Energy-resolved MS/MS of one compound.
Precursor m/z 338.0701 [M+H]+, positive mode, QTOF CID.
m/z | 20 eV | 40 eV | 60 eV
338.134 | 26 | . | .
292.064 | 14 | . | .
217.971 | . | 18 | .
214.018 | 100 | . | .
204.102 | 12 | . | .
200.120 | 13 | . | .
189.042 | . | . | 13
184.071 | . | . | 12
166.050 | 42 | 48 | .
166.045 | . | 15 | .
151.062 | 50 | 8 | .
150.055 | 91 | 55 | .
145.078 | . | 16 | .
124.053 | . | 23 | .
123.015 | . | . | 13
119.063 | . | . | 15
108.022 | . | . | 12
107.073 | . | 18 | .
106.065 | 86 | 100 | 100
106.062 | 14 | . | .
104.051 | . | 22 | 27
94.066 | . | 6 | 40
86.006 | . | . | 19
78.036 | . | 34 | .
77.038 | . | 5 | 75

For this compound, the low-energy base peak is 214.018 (C8H8NO4S+) and the high-energy base peak is 106.065 (C7H8N+).
Formula	C15H15NO6S
Smiles	COc1ccc(O)c(S(=O)(=O)Nc2cccc(CC(=O)O)c2)c1
